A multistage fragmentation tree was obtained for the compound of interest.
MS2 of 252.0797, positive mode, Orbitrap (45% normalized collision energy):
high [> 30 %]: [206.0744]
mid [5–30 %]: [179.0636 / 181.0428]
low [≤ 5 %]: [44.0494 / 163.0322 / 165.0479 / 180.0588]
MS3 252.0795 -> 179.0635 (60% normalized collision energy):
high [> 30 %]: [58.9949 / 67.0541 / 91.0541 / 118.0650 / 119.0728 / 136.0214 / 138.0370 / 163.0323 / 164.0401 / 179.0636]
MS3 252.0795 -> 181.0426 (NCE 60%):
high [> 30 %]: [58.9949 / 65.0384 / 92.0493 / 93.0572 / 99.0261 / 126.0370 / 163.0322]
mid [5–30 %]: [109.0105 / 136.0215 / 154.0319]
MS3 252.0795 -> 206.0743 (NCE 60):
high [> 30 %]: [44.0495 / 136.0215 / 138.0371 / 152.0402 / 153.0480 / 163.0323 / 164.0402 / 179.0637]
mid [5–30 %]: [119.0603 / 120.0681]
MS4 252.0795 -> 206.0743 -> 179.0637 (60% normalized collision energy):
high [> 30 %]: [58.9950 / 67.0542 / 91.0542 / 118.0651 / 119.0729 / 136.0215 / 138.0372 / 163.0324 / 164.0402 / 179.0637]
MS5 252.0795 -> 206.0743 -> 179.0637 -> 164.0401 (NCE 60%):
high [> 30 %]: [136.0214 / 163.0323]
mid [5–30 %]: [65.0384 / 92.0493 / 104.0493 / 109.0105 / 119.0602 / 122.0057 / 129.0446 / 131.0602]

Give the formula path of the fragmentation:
C11H14N3O2S+ -(CH2O2)-> C10H12N3S+ -(CHN)-> C9H11N2S+ -(CH3)-> C8H8N2S+
Adduct: [M+H]+
Formula: C11H13N3O2S
Name: 2-(5,6-Dimethyl-thieno[2,3-d]pyrimidin-4-ylamino)-propionic acid
Smiles: Cc1sc2ncnc(NC(C)C(=O)O)c2c1C
